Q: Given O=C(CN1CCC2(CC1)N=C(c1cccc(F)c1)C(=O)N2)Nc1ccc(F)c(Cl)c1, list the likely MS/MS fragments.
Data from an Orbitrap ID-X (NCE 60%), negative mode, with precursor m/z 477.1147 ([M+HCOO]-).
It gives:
high, over 30% at m/z 144.0024 [C6H4ClFN-] 201.0240 [C8H7ClFN2O-].
mid, 5 to 30% at m/z 68.0505 [C4H6N-] 189.0473 [C10H6FN2O-] 202.0554 203.0630 217.0789 227.0398 [C10H9ClFN2O-] 230.0740.
low, up to 5% at m/z 41.9983 [CNO-] 82.0297 [C4H4NO-] 96.0454 [C5H6NO-] 120.0255 [C7H3FN-] 213.0242 [C9H7ClFN2O-] 229.0561 258.1057.
